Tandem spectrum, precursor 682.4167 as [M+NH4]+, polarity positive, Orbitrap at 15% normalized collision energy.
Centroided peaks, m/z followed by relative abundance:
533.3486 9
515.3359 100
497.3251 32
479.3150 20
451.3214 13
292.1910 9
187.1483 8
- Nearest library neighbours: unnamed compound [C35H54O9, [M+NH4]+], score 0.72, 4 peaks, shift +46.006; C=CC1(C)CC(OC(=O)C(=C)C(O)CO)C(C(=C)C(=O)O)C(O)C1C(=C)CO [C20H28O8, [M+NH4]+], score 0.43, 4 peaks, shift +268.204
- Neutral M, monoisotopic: 664.3823
- Neutral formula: C36H56O11
- Biosynthetic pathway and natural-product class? Terpenoids > Triterpenoids
- Anyone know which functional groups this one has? carboxylic acid; ester; alcohol; methoxy; glycoside
- Give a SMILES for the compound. O1CC(O)C(O)C(O)C1OC1C(O)CC2(C)C(CCC3(C)C2CC=C2C4CC(C)(C(=O)OC)CCC4(C(=O)O)CCC23C)C1(C)CO
- What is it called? Esculentoside B
- Where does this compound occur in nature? Phytolacca americana, Phytolacca acinosa, Phytolacca tetramera and 2 more
